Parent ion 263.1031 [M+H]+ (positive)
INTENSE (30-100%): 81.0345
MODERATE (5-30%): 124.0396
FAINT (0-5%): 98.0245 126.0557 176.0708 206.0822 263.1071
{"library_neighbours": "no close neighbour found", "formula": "C13H14N2O4", "fragments": "126.0557 C6H8NO2+, 124.0396 C6H6NO2+, 81.0345 C5H5O+", "smiles": "CN(Cc1ccoc1)C(=O)c1noc2c1COCC2", "name": "N-[(furan-3-yl)methyl]-N-methyl-4H,6H,7H-pyrano[3,4-d][1,2]oxazole-3-carboxamide", "instrument": "Bruker timsTOF Pro 2", "collision_energy": "20 eV", "ccs": "155.7"}
